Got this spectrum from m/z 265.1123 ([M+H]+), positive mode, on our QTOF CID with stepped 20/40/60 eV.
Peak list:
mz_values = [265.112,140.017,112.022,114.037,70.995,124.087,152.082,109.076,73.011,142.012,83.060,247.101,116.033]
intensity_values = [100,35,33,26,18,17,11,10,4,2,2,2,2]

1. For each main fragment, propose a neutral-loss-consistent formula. 152.082 C7H10N3O+; 140.017 C6H6NOS+; 124.087 C6H10N3+; 114.037 C5H8NS+; 112.022 C5H6NS+
2. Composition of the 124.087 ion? C6H10N3+
3. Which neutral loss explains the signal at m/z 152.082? C5H7NS
4. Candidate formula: C12H16N4OS
5. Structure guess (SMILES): Cc1nc(C)c(C(=O)Nc2c(C)nn(C)c2C)s1
6. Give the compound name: 2,4-dimethyl-N-(1,3,5-trimethyl-1H-pyrazol-4-yl)-1,3-thiazole-5-carboxamide
